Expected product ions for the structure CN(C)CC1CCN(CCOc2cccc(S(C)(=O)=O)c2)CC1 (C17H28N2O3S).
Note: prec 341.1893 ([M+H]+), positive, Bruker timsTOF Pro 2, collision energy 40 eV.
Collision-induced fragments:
82.0656, 3 "C5H8N+"
96.0815, 21 "C6H10N+"
97.0893, 34 "C6H11N+"
110.0973, 3 "C7H12N+"
120.0579, 4 "C8H8O+"
124.1127, 3 "C8H14N+"
125.1200, 3 "C8H15N+"
217.1458, 7 "C14H19NO+"
228.0699, 2 "C10H14NO3S+"
296.1317, 100 "C15H22NO3S+"
298.1306, 9
